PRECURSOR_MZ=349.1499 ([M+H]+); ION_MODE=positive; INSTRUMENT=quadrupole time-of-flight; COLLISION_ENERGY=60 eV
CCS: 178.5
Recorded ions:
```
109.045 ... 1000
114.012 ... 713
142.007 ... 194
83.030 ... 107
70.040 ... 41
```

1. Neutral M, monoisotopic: 348.1420
2. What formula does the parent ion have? C17H22FN4OS+
3. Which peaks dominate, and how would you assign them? 142.007 C4H4N3OS+, 114.012 C3H4N3S+, 109.045 C7H6F+, 70.040 C2H4N3+
4. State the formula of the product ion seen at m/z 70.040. C2H4N3+
5. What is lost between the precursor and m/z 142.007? C13H18FN
6. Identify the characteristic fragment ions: 109.045 = fluorobenzyl
7. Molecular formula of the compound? C17H21FN4OS
8. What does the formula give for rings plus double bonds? 9
9. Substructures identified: amide; thioether; benzene ring; aryl fluoride
10. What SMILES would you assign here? CC(C)n1cnnc1SCC(=O)N(Cc1ccccc1F)C1CC1
